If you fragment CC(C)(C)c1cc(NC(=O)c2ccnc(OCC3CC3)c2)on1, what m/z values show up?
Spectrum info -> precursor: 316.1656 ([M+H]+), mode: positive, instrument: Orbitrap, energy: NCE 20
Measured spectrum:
s (>30%):
55.0542 [C4H7+], 262.1185 [C13H16N3O3+], 316.1658 [C17H22N3O3+]
m (5-30%):
57.0699 [C4H9+], 84.0807 [C5H10N+], 138.1278, 139.0502 [C6H7N2O2+], 179.0452, 193.0973 [C10H13N2O2+], 206.0561 [C9H8N3O3+]
w (<5%):
82.0651 [C5H8N+], 140.0343
